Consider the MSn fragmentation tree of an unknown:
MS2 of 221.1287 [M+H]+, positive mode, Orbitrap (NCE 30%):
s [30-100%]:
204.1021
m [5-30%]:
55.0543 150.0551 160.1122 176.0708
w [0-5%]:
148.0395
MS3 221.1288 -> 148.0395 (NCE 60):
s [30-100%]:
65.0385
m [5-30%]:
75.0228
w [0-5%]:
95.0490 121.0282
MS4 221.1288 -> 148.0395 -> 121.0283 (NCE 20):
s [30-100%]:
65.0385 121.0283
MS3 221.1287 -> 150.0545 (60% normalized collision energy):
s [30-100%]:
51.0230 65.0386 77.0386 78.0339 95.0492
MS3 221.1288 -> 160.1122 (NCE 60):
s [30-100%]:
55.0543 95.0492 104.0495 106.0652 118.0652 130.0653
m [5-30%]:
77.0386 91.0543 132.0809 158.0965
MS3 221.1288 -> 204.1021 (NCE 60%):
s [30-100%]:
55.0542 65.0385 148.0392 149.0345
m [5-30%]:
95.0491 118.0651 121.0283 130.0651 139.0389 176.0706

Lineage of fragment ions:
C12H17N2O2+ -(C4H11N)-> C8H6NO2+ -(CHN)-> C7H5O2+
C12H17N2O2+ -(C4H9N)-> C8H8NO2+
C12H17N2O2+ -(CH3NO2)-> C11H14N+
C12H17N2O2+ -(H3N)-> C12H14NO2+
1. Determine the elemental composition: C12H16N2O2
2. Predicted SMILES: NC1CCN(c2ccc(C(=O)O)cc2)CC1
